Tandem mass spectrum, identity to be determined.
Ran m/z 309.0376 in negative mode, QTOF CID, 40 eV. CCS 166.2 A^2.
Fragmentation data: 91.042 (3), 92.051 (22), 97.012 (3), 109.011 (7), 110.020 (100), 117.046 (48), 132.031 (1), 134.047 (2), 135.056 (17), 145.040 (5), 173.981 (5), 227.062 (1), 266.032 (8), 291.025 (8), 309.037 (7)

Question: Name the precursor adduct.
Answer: [M-H]-
Question: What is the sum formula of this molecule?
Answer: C13H14N2O3S2
Question: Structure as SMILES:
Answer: Cc1cc(S(=O)(=O)Nc2ccccc2C(N)=O)c(C)s1
